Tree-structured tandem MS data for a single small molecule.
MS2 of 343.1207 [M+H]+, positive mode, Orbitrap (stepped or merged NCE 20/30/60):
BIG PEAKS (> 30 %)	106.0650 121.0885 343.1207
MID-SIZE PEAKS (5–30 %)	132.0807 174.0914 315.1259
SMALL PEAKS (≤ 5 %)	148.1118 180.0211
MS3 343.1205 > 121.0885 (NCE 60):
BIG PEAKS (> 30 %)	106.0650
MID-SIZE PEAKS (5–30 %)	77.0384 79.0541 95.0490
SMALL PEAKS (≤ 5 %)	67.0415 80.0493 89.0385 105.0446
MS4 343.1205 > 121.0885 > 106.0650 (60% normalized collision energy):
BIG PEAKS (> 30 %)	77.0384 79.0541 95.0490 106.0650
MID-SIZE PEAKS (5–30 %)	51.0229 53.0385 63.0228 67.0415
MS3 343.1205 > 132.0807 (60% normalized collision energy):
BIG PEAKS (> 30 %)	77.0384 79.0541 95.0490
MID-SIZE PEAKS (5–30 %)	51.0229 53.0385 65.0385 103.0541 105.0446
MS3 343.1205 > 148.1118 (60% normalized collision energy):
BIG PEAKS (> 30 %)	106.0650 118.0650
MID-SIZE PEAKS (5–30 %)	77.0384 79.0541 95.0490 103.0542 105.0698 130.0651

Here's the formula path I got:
C19H20ClN2O2+ -(C11H9ClNO2)-> C8H11N+ -(CH3)-> C7H8N+
C19H20ClN2O2+ -(C10H10ClNO2)-> C9H10N+
C19H20ClN2O2+ -(C9H6ClNO2)-> C10H14N+
FORMULA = C19H19ClN2O2
SMILES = CCc1ccc(NC2CC(=O)N(c3ccc(Cl)cc3C)C2=O)cc1
